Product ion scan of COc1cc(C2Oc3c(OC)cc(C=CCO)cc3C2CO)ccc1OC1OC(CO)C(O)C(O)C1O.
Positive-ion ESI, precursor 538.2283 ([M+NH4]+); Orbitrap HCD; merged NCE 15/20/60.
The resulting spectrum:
* 359.149  20 = C20H23O6+
* 341.139  34 = C20H21O5+
* 323.128  19 = C20H19O4+
* 311.128  43 = C19H19O4+
* 172.133  100
* 137.060  60 = C8H9O2+
* 112.112  26
* 95.085  22
